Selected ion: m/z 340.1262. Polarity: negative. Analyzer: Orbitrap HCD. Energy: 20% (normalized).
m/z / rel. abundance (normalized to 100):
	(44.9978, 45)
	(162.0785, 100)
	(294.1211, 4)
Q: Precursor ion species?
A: [M+HCOO]-
Q: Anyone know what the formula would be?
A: C12H17N5O4
Q: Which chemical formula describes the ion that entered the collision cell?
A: C13H18N5O6-
Q: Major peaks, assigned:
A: 294.1211 C12H16N5O4-, 162.0785 C7H8N5-
Q: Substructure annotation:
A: alcohol, imidazole, pyrimidine
Q: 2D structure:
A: C(O)C1OC(n2cnc3c(NCC)ncnc32)C(O)C1O
Q: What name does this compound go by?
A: n6-ethyladenosine
